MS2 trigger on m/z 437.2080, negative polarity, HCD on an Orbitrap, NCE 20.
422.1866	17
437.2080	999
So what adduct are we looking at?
[M-H]-
Possible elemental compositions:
C13H33F2N6O6P (-3.3 ppm), C26H26N6O (-3.5 ppm), C18H35FN4O3S2 (+4.1 ppm); 66 CHNOPSFCl formulas within 5 ppm
Deduce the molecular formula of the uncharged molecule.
C26H26N6O
Identify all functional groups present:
methoxy, tertiary amine, aniline nitrogen, benzene ring, piperazine, imidazole
Can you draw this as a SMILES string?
COc1ccc(-c2nc3ccc(-c4nc5ccc(N6CCN(C)CC6)cc5[nH]4)cc3[nH]2)cc1
